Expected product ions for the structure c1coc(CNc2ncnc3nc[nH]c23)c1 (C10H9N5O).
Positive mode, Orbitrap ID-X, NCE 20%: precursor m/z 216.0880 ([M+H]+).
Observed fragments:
m/z (Th), Relative intensity
81.033, 999
148.062, 259
188.093, 53
216.088, 694
